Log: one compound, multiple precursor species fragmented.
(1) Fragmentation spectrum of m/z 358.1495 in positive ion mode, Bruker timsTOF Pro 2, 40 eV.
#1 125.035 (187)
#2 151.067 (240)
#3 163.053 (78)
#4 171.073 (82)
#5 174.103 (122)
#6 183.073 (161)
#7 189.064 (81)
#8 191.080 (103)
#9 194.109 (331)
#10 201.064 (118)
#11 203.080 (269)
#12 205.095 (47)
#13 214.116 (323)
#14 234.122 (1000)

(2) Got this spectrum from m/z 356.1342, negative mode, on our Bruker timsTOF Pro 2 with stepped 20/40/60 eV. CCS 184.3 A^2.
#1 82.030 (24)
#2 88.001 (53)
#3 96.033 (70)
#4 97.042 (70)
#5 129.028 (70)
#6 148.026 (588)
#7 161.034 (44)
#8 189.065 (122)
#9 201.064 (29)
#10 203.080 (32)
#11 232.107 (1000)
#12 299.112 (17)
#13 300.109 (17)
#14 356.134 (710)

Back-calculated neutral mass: 357.1422 from 358.1495 as [M+H]+; 357.1415 from 356.1342 as [M-H]-.
Question: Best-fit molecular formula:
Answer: C15H18F3N5O2
Question: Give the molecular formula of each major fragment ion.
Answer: from the [M-H]- precursor, 232.107 C10H13F3N3-, 203.080 C9H10F3N2-, 189.065 C8H8F3N2-, 161.034 C6H4F3N2-
Question: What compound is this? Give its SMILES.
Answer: Cc1conc1NC(=O)N(C)CC1CCc2nc(C(F)(F)F)cn2C1
